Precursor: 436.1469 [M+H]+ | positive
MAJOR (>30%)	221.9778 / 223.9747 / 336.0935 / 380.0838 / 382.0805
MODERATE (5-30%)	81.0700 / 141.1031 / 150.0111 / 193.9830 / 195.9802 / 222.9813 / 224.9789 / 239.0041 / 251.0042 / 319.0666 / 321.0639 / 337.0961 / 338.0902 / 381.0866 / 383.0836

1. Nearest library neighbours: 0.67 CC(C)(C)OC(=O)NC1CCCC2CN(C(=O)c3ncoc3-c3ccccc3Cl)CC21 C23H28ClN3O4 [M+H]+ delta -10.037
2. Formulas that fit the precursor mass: C21H26ClN3O3S (+2.9 ppm), C19H19F6N3O2 (+3.4 ppm), C24H22ClF4N (+4.4 ppm), C13H27ClFN5O6S (+9.6 ppm); 208 CHNOPSFCl formulas within 10 ppm
3. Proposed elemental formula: C21H26ClN3O3S
4. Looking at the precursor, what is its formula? C21H27ClN3O3S+
5. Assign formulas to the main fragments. 380.0838 C17H19ClN3O3S+; 336.0935 C16H19ClN3OS+; 221.9778 C10H5ClNOS+
6. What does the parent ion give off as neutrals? C4H8 (butene) to 380.0838, C5H8O2 (a Boc group, as isobutene + CO2) to 336.0935
7. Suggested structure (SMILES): CC1CC(CNC(=O)OC(C)(C)C)CN1C(=O)c1csc(-c2ccc(Cl)cc2)n1
8. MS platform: Bruker timsTOF Pro 2
9. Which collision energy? 20/40/60 eV combined
10. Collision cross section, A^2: 206.7
